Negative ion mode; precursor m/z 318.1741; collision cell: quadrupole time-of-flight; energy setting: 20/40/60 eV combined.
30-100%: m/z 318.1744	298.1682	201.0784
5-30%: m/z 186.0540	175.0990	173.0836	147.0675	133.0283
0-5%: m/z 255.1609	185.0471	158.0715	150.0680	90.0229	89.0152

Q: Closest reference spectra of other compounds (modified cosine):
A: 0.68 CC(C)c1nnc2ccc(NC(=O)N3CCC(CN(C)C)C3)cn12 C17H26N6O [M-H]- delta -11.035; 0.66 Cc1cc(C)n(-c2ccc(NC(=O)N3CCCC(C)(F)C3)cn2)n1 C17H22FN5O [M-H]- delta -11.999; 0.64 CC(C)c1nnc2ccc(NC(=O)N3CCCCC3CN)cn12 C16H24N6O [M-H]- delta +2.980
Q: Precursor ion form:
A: [M-H]-
Q: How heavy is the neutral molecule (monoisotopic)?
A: 319.1808
Q: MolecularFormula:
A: C16H22FN5O
Q: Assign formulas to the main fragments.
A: 298.1682 C16H20N5O-, 201.0784 C10H9N4O-, 186.0540 C9H6N4O-, 175.0990 C9H11N4-, 173.0836 C9H9N4-
Q: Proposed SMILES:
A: CC(C)c1nnc2ccc(NC(=O)N3CCCC(C)(F)C3)cn12
Q: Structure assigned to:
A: 3-fluoro-3-methyl-N-[3-(propan-2-yl)-[1,2,4]triazolo[4,3-a]pyridin-6-yl]piperidine-1-carboxamide
